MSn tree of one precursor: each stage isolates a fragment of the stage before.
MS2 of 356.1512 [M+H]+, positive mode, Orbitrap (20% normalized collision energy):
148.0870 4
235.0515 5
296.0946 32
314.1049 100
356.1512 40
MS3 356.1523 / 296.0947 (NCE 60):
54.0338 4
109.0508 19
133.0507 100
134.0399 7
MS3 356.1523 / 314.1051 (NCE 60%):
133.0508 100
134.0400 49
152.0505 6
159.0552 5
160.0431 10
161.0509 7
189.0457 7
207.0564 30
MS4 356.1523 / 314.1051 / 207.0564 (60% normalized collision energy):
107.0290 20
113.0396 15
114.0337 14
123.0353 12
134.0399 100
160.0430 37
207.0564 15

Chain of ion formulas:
C18H19FN5O2+, minus C3H8O gives C15H11FN5O+
C18H19FN5O2+, minus C3H6 gives C15H13FN5O2+
FORMULA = C18H18FN5O2
SMILES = CC(C)N(C(=O)c1nn(-c2ccc(F)cc2)ccc1=O)c1cnn(C)c1
